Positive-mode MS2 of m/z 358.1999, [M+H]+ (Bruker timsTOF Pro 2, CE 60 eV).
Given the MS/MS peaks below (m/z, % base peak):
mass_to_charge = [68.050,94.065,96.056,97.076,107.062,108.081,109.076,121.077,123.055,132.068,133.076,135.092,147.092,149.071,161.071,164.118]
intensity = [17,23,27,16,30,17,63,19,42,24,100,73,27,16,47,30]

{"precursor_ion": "C17H24N7O2+", "fragments": "135.092 C8H11N2+, 133.076 C8H9N2+, 109.076 C6H9N2+", "formula": "C17H23N7O2", "rdbe": "10", "groups": "amide, lactam, pyrazole", "smiles": "O=C1CC(C(=O)NCc2cnnn2C)C(c2cnn(C)c2C)N1C1CC1"}
